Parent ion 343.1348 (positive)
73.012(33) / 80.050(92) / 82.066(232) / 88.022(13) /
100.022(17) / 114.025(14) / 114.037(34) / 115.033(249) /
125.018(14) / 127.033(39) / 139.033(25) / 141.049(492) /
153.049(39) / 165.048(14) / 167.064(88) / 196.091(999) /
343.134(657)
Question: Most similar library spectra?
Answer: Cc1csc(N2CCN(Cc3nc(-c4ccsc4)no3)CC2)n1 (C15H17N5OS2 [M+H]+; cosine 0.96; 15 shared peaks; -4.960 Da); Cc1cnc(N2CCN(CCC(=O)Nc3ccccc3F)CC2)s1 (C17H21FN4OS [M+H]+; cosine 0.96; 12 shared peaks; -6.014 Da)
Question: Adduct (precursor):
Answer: [M+H]+
Question: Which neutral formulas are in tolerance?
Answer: C15H22F4O2S (-0.4 ppm), C16H24ClN2O2P (+3.3 ppm), C18H24F2S2 (-3.6 ppm), C16H18N6OS (+3.6 ppm), C15H20ClFN4O2 (+4.8 ppm); 72 CHNOPSFCl formulas within 10 ppm
Question: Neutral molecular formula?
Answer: C16H18N6OS
Question: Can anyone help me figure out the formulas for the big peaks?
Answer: 196.091 C9H14N3S+; 167.064 C8H11N2S+; 153.049 C7H9N2S+; 141.049 C6H9N2S+; 127.033 C5H7N2S+; 115.033 C4H7N2S+; 82.066 C5H8N+; 80.050 C5H6N+
Question: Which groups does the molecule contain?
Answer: tertiary amine, pyridine, piperazine, thiazole
Question: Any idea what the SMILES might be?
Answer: Cc1csc(N2CCN(Cc3nc(-c4cccnc4)no3)CC2)n1
Question: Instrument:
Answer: Bruker timsTOF Pro 2
Question: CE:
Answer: 20/40/60 eV combined
